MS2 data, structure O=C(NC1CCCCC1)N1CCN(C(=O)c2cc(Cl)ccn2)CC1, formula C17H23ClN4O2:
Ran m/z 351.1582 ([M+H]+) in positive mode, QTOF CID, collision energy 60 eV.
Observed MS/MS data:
intense, >30%: [111.9953 [C5H3ClN+], 139.0064 [C6H4ClN2+]]
moderate, 5-30%: [139.9904 [C6H3ClNO+], 183.0329 [C8H8ClN2O+]]
faint, <5%: [76.0182 [C5H2N+], 179.0381 [C9H8ClN2+], 209.0481 [C10H10ClN2O+]]
Collision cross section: 182.5
